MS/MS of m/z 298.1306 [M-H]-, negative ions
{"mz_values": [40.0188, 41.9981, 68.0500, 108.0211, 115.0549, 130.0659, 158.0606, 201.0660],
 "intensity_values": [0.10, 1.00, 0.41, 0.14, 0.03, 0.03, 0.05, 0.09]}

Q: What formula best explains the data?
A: C15H17N5O2
Q: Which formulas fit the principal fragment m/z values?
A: 201.0660 C11H9N2O2-, 158.0606 C10H8NO-, 115.0549 C9H7-, 41.9981 CNO-, 40.0188 C2H2N-
Q: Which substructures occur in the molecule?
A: amide, benzene ring
Q: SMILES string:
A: CCn1nncc1C(=O)N1Cc2ccccc2CC1C(N)=O
Q: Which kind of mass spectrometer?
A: Orbitrap ID-X
Q: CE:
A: NCE 60%
